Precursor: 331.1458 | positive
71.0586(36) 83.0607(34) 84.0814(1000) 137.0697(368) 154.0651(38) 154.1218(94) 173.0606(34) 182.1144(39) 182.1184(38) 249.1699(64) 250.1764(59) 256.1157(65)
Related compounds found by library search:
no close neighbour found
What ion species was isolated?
[M+Na]+
Candidate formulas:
C16H24N2O2S (+2.4 ppm), C18H22F2O2 (-7.2 ppm), C16H21FN2O3 (+9.6 ppm); 26 CHNOPSFCl formulas within 10 ppm
Anyone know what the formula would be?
C16H24N2O2S
Diagnostic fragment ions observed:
84.0814 = tetrahydropyridinium (piperidine type)
Structure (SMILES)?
CNC(=O)C1CCCN(CCOc2ccc(SC)cc2)C1
Which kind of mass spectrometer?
Bruker timsTOF Pro 2
CE:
40 eV
CCS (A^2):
183.7
